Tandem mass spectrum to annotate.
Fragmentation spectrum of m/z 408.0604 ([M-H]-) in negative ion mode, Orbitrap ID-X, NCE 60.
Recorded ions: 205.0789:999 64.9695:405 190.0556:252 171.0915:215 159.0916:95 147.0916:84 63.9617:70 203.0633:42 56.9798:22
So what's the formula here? C18H20ClN3O2S2. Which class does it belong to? Benzenoids > Benzene and substituted derivatives > Halobenzenes. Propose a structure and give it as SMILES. Cc1[nH]nc(-c2c(C)sc(C)c2S(=O)(=O)NCc2ccc(Cl)cc2)c1C. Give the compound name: N-[(4-CHLOROPHENYL)METHYL]-4-(3,4-DIMETHYL-1H-PYRAZOL-5-YL)-2,5-DIMETHYLTHIOPHENE-3-SULFONAMIDE.
